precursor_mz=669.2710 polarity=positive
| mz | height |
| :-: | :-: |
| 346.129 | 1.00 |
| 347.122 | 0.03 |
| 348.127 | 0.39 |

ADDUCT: [2M+Na]+
FORMULA: C16H22ClN3O2
FRAGMENTS: 346.129 C16H22ClN3NaO2+
RDBE: 7
INSTRUMENT: Bruker timsTOF Pro 2
COLLISION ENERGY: stepped 20/40/60 eV
CCS: 247.1
